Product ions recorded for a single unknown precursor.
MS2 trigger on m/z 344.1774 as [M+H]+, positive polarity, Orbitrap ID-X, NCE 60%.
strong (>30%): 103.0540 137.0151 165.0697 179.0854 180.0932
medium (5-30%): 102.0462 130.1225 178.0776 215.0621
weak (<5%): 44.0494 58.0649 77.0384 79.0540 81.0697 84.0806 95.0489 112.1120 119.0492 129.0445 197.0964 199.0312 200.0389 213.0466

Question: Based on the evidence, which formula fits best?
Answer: C21H26ClNO
Question: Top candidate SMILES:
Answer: c1cc(C(C)(OCCC2CCCN2C)c2ccccc2)ccc1Cl
Question: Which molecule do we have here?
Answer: clemastine
